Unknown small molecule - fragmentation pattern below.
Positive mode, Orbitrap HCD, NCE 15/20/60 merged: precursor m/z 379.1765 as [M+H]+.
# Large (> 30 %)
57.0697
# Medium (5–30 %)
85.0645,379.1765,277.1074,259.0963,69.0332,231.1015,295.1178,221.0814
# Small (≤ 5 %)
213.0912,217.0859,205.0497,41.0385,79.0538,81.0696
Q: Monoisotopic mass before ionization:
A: 378.1679
Q: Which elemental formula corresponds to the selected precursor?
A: C20H27O7+
Q: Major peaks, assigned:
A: 277.1074 C15H17O5+; 259.0963 C15H15O4+; 85.0645 C5H9O+; 69.0332 C4H5O+; 57.0697 C4H9+
Q: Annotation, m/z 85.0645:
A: C5H9O+
Q: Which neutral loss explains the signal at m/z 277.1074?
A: C5H10O2
Q: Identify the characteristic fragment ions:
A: 57.0697 = butyl cation
Q: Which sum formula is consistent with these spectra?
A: C20H26O7
Q: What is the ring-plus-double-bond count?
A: 8
Q: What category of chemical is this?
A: Lipids and lipid-like molecules > Prenol lipids > Terpene lactones
Q: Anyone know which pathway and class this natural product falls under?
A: Terpenoids; Sesquiterpenoids; Germacrane sesquiterpenoids
Q: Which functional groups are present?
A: ester; lactone; ketone; alcohol
Q: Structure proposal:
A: C=C1C(=O)OC2C1CC(=O)C(C)C(O)(C(=O)C=CC)C2OC(=O)C(C)CC
Q: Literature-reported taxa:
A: Ratibida columnifera
